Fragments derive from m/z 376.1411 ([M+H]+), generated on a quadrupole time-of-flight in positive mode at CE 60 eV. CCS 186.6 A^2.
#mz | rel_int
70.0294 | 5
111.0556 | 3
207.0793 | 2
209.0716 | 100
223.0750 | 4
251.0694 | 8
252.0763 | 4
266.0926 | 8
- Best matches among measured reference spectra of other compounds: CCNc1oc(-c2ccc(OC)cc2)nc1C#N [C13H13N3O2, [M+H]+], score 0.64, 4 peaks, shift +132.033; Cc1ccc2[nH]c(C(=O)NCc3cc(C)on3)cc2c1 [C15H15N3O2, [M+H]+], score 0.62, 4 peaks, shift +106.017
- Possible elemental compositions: C20H17N5O3 (+1.8 ppm), C9H20ClF2N9O3 (-2.0 ppm), C18H19F2N5S (+2.4 ppm), C15H18ClN9O (+4.1 ppm), C12H18FN7O6 (+9.5 ppm); 96 CHNOPSFCl formulas within 10 ppm
- Formula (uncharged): C20H17N5O3
- What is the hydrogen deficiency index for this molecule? 15
- Translate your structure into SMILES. COc1cc(C(=O)Nc2nc3ccccc3n2-c2ccccc2OC)ncn1
- Substance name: 6-methoxy-N-[1-(2-methoxyphenyl)-1H-1,3-benzodiazol-2-yl]pyrimidine-4-carboxamide
